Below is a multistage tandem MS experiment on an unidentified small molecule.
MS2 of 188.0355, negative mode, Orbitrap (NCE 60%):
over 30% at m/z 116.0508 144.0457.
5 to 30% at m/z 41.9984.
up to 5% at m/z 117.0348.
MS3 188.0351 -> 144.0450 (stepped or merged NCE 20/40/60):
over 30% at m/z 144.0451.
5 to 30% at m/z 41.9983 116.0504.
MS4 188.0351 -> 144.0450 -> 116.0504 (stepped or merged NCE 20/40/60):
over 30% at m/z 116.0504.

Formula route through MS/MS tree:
C10H6NO3- -(CO2)-> C9H6NO- -(CO)-> C8H6N-
{"adduct": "[M-H]-", "formula": "C10H7NO3", "smiles": "O=C(O)c1cc2ccccc2c(=O)[nH]1"}
